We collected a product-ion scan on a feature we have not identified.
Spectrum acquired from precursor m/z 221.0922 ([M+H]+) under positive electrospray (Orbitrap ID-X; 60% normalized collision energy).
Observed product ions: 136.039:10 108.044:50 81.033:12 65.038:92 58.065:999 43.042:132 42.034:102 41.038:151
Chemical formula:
C11H12N2O3
Which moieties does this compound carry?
carboxylic acid, urea, benzene ring
Structure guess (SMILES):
OC(=O)c1ccc(NC(=O)NC2CC2)cc1
